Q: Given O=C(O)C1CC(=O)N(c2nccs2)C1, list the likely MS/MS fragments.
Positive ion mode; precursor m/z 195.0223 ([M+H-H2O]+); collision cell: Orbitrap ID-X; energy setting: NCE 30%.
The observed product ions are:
45.0333 = 32.7
101.0163 = 21.3
113.0164 = 38.3
126.9957 = 49.2
167.0271 = 100.0
195.0218 = 74.9
